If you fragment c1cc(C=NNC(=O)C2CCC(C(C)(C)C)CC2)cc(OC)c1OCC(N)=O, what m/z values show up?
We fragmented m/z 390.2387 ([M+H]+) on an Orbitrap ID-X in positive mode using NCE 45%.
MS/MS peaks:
**tall (30-100%)** 57.0696 [C4H9+]	83.0851 [C6H11+]	147.0310 [C8H5NO2+]	150.0544 [C8H8NO2+]	167.0810 [C8H11N2O2+]	179.0810 [C9H11N2O2+]	184.1692 [C11H22NO+]	207.0760 [C10H11N2O3+]	224.1026 [C10H14N3O3+]
**medium (5-30%)** 136.0513	147.0546 [C8H7N2O+]	151.0862 [C8H11N2O+]	152.0699 [C8H10NO2+]	165.0654 [C8H9N2O2+]	209.1643 [C12H21N2O+]	333.2163 [C19H29N2O3+]
